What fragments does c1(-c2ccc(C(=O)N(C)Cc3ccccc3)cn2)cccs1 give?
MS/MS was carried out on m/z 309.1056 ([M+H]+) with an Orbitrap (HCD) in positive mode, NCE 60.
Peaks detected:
217.0432:0.22;
190.0322:1.00;
189.0482:0.09;
162.0372:0.52;
161.0293:0.82;
160.0216:0.07;
135.0262:0.20;
120.0806:0.15;
91.0541:0.78;
78.0337:0.07
